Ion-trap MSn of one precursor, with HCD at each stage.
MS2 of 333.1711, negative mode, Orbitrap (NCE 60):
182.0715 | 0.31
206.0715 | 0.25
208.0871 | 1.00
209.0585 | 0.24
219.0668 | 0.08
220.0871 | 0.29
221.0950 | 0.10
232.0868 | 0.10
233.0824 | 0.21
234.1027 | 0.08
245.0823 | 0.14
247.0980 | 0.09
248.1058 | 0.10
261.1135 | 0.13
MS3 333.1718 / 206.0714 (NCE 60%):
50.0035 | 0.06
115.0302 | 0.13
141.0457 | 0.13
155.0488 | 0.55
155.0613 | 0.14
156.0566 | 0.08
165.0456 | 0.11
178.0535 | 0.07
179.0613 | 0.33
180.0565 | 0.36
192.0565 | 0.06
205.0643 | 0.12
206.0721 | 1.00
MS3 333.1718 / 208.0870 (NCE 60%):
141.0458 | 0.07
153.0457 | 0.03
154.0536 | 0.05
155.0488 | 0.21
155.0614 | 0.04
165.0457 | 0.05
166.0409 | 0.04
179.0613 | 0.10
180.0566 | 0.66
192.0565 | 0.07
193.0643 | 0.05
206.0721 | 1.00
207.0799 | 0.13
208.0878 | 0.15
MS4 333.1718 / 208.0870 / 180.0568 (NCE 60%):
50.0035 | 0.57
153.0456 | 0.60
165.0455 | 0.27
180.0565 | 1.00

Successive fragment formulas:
C20H21N4O-, minus C7H13NO gives C13H8N3-
C20H21N4O-, minus C7H11NO gives C13H10N3-, minus C2H4 gives C11H6N3-
{"adduct": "[M-H]-", "formula": "C20H22N4O", "smiles": "CCc1c(C)c(C#N)c2nc3ccccc3n2c1NCC1CCCO1"}
